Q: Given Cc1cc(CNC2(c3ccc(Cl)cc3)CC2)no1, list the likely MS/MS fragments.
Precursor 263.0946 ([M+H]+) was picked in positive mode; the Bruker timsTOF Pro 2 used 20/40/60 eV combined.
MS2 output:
113.072[12], 115.055[81], 116.062[73], 125.016[39], 151.032[24], 166.043[27], 180.058[15], 263.095[100]
